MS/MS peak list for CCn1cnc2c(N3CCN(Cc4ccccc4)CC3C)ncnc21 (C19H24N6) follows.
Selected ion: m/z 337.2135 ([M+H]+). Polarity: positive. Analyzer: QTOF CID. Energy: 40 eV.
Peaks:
204.125, 100 C10H14N5+; 91.055, 68 C7H7+; 190.109, 68 C9H12N5+; 164.094, 23 C7H10N5+; 176.094, 22 C8H10N5+; 230.140, 21 C12H16N5+; 162.079, 16 C7H8N5+; 188.094, 7 C9H10N5+; 136.063, 5 C5H6N5+; 135.067, 5 C6H7N4+; 202.110, 4 C10H12N5+; 245.152, 4 C12H17N6+; 163.099, 3; 280.155, 3 C16H18N5+; 149.083, 3 C7H9N4+; 294.172, 2 C17H20N5+
Collision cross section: 186.1
